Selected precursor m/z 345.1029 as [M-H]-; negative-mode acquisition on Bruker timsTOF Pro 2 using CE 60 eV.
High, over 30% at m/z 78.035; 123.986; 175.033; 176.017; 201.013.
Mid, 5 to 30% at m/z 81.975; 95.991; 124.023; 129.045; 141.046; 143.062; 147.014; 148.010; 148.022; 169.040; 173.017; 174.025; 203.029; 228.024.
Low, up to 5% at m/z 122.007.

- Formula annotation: C16H18N4O3S
- Candidate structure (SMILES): C(=O)(Nc1ccsc1C(=O)NCC(=O)NCCC)c1ccncc1
